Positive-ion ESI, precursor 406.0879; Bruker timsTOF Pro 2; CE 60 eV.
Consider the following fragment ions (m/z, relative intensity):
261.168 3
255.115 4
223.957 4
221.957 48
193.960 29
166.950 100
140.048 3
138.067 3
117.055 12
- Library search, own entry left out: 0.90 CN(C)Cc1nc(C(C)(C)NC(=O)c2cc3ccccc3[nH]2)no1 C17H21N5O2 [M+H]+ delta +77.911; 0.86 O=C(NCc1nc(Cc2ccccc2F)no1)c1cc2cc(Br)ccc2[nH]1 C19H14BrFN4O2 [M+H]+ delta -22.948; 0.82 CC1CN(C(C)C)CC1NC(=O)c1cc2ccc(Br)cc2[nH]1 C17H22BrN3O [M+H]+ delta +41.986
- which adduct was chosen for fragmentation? [M+H]+
- Chemical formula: C17H20BrN5O2
- Which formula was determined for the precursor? C17H21BrN5O2+
- What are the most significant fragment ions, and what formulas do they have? 193.960 C8H5BrN+, 138.067 C6H8N3O+, 117.055 C8H7N+
- Product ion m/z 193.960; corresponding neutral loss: C9H16N4O2
- Report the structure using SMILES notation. o1nc(C(C)(C)NC(=O)c2cc3ccc(Br)cc3[nH]2)nc1CN(C)C
